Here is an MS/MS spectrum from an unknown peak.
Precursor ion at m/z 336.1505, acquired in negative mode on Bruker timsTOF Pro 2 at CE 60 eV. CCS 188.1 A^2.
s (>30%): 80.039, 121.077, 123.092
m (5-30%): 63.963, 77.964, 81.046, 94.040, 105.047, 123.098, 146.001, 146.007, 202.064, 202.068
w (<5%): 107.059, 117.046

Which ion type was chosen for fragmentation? [M-H]-. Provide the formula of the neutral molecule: C15H23N5O2S. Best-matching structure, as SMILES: C1(CNS(=O)(=O)c2cn(CC(C)C)cn2)CCc2nccn2C1. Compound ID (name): N-({5H,6H,7H,8H-imidazo[1,2-a]pyridin-6-yl}methyl)-1-(2-methylpropyl)-1H-imidazole-4-sulfonamide.
